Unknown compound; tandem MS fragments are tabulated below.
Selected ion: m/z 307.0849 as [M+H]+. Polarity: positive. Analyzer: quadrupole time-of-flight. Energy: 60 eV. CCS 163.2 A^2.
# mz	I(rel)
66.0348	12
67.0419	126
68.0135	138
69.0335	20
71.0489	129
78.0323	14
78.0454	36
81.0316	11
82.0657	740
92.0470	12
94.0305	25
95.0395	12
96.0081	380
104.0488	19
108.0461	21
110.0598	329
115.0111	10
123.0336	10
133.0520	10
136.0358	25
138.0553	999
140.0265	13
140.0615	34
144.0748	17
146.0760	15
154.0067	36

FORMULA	C15H15ClN2O3
SMILES	CC(C)c1ocnc1C(=O)N1CCOc2c(Cl)cccc21
